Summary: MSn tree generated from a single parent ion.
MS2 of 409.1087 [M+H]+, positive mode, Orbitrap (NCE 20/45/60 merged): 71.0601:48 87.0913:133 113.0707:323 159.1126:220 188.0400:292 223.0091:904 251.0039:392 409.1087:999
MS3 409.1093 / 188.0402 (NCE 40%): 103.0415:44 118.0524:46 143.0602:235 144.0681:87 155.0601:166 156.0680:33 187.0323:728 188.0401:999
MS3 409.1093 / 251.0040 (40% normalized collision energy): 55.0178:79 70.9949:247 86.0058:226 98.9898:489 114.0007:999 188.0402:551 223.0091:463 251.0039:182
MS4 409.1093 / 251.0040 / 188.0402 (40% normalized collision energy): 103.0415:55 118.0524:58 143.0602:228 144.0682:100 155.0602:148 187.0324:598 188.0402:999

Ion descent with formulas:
C18H22ClN4O3S+, minus C8H14ClN2O3 gives C10H8N2S+
C18H22ClN4O3S+, minus C7H14N2O2 gives C11H8ClN2OS+, minus CClO gives C10H8N2S+
Q: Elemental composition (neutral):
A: C18H21ClN4O3S
Q: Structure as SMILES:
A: N(c1cccc(Cl)c1)c1nc(CC(=O)N2CCN(C(=O)OCC)CC2)cs1
